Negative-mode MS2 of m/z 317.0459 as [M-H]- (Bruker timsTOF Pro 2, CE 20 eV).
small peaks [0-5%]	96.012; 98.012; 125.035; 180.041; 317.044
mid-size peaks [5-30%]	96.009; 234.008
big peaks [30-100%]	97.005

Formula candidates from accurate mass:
C14H11ClN4O3 (+3.8 ppm), C10H15N4O4PS (-6.2 ppm), C19H11ClN2O (-8.8 ppm), C23H10S (+9.0 ppm); 90 CHNOPSFCl formulas within 10 ppm
What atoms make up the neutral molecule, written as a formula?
C14H11ClN4O3
Annotate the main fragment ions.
234.008 C10H5ClN3O2-, 96.009 C4H2NO2-
Output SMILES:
Cc1cc(C(=O)NCc2nc(-c3ccc(Cl)cc3)no2)on1
